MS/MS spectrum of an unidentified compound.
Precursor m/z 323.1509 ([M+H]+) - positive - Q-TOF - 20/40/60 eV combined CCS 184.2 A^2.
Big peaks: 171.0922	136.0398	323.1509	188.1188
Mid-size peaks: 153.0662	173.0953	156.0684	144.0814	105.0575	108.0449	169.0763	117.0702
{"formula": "C18H18N4O2", "name": "N-{1-[3-(1H-imidazol-1-yl)phenyl]ethyl}-6-methyl-2-oxo-1,2-dihydropyridine-3-carboxamide", "smiles": "Cc1ccc(C(=O)NC(C)c2cccc(-n3ccnc3)c2)c(=O)[nH]1"}
